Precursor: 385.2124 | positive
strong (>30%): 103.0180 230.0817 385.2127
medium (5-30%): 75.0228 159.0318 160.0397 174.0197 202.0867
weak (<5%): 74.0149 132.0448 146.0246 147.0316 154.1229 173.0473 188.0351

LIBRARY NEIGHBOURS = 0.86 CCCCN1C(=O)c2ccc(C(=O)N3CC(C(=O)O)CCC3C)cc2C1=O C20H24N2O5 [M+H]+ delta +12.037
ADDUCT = [M+H]+
FORMULA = C22H28N2O4
SMILES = CCCCN1C(=O)c2ccc(C(=O)N3CCC(C4CCOC4)CC3)cc2C1=O
INSTRUMENT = Bruker timsTOF Pro 2
COLLISION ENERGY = stepped 20/40/60 eV
CCS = 206.9
